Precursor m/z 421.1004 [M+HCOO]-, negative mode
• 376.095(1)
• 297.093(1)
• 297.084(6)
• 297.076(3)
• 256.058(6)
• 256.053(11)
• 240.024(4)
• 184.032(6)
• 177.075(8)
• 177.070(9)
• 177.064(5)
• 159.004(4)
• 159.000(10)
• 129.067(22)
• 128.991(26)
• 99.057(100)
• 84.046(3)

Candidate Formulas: C16H22ClFN2O3S (-0.5 ppm), C12H20F4N4OS2 (+1.9 ppm), C13H20ClF3N2O5 (+2.4 ppm), C11H18Cl2N10O (-5.4 ppm); 143 CHNOPSFCl formulas within 10 ppm
Formula: C16H22ClFN2O3S
Groups: alcohol; urea; thioether; benzene ring; aryl fluoride; aryl chloride
Smiles: C(CO)C(CSC)NC(=O)NC1CCOC1c1ccc(Cl)c(F)c1
Instrument: Bruker timsTOF Pro 2
Collision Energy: 40 eV
Ccs: 196.4
